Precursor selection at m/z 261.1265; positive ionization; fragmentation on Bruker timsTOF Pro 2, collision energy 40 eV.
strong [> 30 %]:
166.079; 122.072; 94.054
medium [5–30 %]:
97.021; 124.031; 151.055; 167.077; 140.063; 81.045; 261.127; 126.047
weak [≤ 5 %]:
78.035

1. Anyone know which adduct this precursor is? [M+H]+
2. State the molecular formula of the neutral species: C12H13FN6
3. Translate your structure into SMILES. Fc1cnc(N2CCN(c3ccnnc3)CC2)nc1
